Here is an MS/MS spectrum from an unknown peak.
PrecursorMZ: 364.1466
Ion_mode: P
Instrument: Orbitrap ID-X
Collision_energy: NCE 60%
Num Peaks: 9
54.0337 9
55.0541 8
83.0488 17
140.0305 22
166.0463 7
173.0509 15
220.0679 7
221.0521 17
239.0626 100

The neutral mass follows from [M+H]+ as 364.1466 - 1.0073 = 363.1393 Da.
Searched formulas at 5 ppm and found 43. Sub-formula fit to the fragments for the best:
C11H27FN3O5PS 0.0 ppm, 100%
C18H19F2N3O3 -0.3 ppm, 100%
C12H21N5O8 +0.9 ppm, 100%
C13H25N5O3S2 -1.5 ppm, 100%
Fragments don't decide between C18H19F2N3O3 and C12H21N5O8 here. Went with C18H19F2N3O3 (-0.3 ppm, RDBE 10).
Given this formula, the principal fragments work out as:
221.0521 C11H7F2N2O+, loss of C7H13NO2
220.0679 C11H8F2N3+, loss of C7H12O3
173.0509 C10H6FN2+, loss of C8H14FNO3
83.0488 C5H7O+, loss of C13H13F2N3O2
55.0541 C4H7+, loss of C14H13F2N3O3
54.0337 C3H4N+, loss of C15H16F2N2O3
Conclusion: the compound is C1CN(C(=O)c2nn(-c3c(F)cccc3F)cc2C)C2(CCOC2)CO1, formula C18H19F2N3O3.
